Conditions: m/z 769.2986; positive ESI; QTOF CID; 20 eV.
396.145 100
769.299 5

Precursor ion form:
[2M+Na]+
Candidate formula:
C21H19N5O2
